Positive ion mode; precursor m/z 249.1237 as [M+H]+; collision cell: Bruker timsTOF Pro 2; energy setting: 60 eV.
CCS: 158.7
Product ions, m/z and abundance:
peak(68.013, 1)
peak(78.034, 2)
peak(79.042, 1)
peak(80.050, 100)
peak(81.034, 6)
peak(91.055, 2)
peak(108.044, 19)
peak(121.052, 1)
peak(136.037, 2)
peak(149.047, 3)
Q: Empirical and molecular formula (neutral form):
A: C13H16N2O3
Q: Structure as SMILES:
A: N(C(=O)CC)c1ccc(O)c(C(=O)NC2CC2)c1
